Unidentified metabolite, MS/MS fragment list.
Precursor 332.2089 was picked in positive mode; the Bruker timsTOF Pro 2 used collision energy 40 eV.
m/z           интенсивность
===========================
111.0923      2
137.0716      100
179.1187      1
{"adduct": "[M+H]+", "formula": "C17H25N5O2", "smiles": "CCc1nnc(CC2CCC(NC(=O)c3c(C)nn(C)c3C)C2)o1"}
